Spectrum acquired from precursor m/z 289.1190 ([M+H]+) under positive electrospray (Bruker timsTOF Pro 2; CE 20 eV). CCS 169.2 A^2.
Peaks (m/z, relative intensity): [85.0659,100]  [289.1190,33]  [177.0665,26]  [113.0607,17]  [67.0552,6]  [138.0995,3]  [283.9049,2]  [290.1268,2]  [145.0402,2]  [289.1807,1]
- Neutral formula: C15H16N2O4
- Structure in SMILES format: COC(=O)c1ccc(-c2noc(C3CCOCC3)n2)cc1
